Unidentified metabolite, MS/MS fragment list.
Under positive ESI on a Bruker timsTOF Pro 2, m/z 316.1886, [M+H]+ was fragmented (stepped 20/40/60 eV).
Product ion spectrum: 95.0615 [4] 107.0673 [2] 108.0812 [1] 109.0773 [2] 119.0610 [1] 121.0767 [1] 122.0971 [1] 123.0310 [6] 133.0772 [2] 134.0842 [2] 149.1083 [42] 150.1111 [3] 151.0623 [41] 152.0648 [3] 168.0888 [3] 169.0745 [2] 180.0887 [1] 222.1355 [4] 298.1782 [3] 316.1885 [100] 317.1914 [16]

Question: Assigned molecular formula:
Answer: C15H21N7O
Question: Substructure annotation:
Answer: amide; pyrazole
Question: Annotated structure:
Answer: CC1(C)Cc2[nH]ncc2CN(C(=O)c2nc3n(n2)CCCN3)C1
